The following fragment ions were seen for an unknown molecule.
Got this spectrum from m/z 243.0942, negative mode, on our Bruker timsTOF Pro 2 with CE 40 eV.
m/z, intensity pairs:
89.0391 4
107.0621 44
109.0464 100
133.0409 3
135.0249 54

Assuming [M-H]-, what neutral mass results? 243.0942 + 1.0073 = 244.1015 Da.
Elemental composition C14H13FN2O (+1.2 ppm, RDBE 9), picked from 13 formulas within 10 ppm.
Annotated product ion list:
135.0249 C8H4FO-, loss of C6H8N2
133.0409 C7H5N2O-, loss of C7H7F
109.0464 C7H6F-, loss of C7H6N2O
89.0391 C7H5-, loss of C7H7FN2O
Result: 2-(4-fluorophenyl)-N-(2-methylpyridin-3-yl)acetamide | C14H13FN2O | Cc1ncccc1NC(=O)Cc1ccc(F)cc1
